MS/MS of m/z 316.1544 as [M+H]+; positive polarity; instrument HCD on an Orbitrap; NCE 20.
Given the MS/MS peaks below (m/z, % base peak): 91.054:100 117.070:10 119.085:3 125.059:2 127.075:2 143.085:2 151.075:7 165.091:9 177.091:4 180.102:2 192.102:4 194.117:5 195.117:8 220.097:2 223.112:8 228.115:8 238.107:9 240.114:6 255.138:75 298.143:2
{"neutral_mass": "315.1471", "precursor_ion": "C18H22NO4+", "fragments": "238.107 C12H16NO4+; 194.117 C11H16NO2+; 192.102 C11H14NO2+; 165.091 C10H13O2+; 151.075 C9H11O2+; 119.085 C9H11+; 117.070 C9H9+; 91.054 C7H7+", "neutral_losses": "C6H6 (benzene) to 238.107", "diagnostic_ions": "91.054 = benzyl/tropylium", "formula": "C18H21NO4", "rdbe": "9", "groups": "methoxy; carbamate; benzene ring", "smiles": "COc1ccc(CCNC(=O)OCc2ccccc2)cc1OC"}
